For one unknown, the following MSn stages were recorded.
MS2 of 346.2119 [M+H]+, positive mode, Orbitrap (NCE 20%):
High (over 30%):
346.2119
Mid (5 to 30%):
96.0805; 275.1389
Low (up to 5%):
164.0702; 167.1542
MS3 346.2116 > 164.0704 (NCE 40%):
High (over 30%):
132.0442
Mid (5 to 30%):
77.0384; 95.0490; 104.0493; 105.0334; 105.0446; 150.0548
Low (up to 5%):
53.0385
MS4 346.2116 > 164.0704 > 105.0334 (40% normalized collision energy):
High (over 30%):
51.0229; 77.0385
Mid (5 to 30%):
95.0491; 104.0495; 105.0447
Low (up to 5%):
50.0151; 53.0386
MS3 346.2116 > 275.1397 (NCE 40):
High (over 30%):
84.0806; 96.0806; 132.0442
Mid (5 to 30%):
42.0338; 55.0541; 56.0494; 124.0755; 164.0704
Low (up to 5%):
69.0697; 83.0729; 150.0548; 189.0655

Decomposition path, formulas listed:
C19H28N3O3+ -(C10H18N2O)-> C9H10NO2+ -(C2H5NO)-> C7H5O+
C19H28N3O3+ -(C4H9N)-> C15H19N2O3+
{"formula": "C19H27N3O3", "smiles": "COC(=O)c1ccccc1NC(=O)CN1CCC(N2CCCC2)CC1"}
